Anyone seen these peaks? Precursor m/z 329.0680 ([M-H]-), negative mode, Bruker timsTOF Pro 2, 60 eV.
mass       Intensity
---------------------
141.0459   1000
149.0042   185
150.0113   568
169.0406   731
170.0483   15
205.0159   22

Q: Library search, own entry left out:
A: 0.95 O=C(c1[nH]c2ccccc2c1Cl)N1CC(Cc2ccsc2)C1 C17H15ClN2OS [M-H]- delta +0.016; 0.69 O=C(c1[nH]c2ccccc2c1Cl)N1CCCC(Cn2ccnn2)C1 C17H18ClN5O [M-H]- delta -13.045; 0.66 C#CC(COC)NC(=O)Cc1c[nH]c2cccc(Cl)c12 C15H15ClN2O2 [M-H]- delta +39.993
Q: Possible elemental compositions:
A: C12H24Cl2N2S2 (-1.6 ppm), C15H14ClF3N2O (+1.8 ppm), C15H19FO3S2 (-2.1 ppm), C8H17ClFN6O3P (-5.9 ppm), C16H9F3N4O (+7.4 ppm); 85 CHNOPSFCl formulas within 10 ppm
Q: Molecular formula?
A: C15H14ClF3N2O
Q: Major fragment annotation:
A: 169.0406 C10H5N2O-; 150.0113 C8H5ClN-; 149.0042 C8H4ClN-; 141.0459 C9H5N2-
Q: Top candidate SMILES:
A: O=C(c1[nH]c2ccccc2c1Cl)N1CC(CCC(F)(F)F)C1
